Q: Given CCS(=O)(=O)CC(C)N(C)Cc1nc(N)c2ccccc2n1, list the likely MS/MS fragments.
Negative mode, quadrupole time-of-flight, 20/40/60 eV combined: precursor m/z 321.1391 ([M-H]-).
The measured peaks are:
Tall [30-100%] | 187.099 [C10H11N4-]
Medium [5-30%] | 117.046; 144.057 [C8H6N3-]; 157.064; 213.114 [C12H13N4-]
Short [0-5%] | 156.058 [C9H6N3-]
